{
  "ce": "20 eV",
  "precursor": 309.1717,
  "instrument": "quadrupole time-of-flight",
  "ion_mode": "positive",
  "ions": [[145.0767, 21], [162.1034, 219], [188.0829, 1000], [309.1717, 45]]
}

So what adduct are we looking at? [M+H]+
Molecular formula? C18H20N4O
Identify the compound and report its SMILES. Cc1cccc(CNC(=O)NCCc2cn3ccccc3n2)c1
Exam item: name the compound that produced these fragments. 3-(2-{imidazo[1,2-a]pyridin-2-yl}ethyl)-1-[(3-methylphenyl)methyl]urea
